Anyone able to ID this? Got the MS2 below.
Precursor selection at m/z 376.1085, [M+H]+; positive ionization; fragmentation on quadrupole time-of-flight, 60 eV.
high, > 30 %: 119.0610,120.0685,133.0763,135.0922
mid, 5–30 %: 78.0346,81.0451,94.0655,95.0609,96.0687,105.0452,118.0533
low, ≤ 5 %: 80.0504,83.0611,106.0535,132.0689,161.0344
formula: C16H17N5O4S
groups: sulfonamide, benzene ring, imidazole, pyrimidine
smiles: S(=O)(=O)(NC(c1nccn1C)C1CC1)c1ccc2[nH]c(=O)[nH]c(=O)c2c1
